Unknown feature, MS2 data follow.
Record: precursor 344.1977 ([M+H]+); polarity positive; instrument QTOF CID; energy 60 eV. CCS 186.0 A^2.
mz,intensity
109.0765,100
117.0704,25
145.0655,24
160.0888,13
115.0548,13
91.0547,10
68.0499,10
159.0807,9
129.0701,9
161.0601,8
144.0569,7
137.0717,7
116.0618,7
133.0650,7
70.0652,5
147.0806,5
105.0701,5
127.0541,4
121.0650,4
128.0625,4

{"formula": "C19H25N3O3", "smiles": "COc1ccc(C2CCCN2C(=O)Cc2c(C)n[nH]c2C)cc1OC"}
